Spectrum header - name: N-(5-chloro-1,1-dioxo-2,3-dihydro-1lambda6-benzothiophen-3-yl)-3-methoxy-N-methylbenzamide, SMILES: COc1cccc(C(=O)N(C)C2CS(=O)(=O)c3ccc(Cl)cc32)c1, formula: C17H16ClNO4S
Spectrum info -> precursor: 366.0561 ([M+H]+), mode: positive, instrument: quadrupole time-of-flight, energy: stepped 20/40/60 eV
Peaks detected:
large (30-100%): 135.045. medium (5-30%): 77.039,92.026,107.050.
CCS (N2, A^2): 183.0
